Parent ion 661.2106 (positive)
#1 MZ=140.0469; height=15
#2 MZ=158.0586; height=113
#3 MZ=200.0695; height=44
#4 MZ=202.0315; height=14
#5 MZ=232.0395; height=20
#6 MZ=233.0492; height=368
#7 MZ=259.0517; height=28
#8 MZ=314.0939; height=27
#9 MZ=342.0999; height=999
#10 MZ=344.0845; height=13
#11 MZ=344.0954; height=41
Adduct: [2M+Na]+
Formula: C14H17N5O2S
Precursor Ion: C28H34N10NaO4S2+
Smiles: COc1ccccc1CNC(=O)CSc1nnnn1C1CC1
Instrument: Bruker timsTOF Pro 2
Collision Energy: 40 eV
Ccs: 242.0
